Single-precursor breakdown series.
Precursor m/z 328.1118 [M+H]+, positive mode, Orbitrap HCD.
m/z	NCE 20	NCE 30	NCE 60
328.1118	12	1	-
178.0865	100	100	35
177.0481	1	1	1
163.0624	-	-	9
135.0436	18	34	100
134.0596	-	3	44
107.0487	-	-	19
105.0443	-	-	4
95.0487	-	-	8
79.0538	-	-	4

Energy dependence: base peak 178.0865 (C10H12NO2+) at low CE -> 135.0436 (C8H7O2+) at high CE.
Question: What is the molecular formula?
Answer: C17H17N3O2S
Question: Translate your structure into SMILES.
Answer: COc1ccccc1C(=O)NCCn1ccc(-c2cccs2)n1
